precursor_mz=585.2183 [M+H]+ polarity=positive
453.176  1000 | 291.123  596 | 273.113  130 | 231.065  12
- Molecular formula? C27H36O14
- Assign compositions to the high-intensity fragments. 453.176 C22H29O10+, 291.123 C16H19O5+, 273.113 C16H17O4+
- What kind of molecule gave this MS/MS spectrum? Benzopyrans
- Report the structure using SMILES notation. COc1c2c(cc3oc(C)cc(=O)c13)OC(C(C)(C)OC1OC(COC3OCC(O)(CO)C3O)C(O)C(O)C1O)C2
- Instrument: Orbitrap ID-X
- CE: NCE 30
